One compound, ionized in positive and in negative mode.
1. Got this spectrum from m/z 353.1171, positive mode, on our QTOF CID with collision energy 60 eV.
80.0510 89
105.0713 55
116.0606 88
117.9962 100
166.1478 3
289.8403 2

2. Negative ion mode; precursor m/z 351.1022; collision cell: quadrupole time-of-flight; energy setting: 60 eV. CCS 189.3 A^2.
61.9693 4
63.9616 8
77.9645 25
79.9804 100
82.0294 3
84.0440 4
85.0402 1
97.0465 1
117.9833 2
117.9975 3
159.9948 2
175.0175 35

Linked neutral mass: 352.1098 from 353.1171 as [M+H]+; 352.1095 from 351.1022 as [M-H]-
Formula	C16H20N2O5S
Fragments	from the [M+H]+ precursor, 117.9962 C3H4NO2S+; 116.0606 C9H8+; 105.0713 C8H9+; 80.0510 C5H6N+
Smiles	Cc1ccc(CC(CNS(=O)(=O)c2c(C)noc2C)C(=O)O)cc1
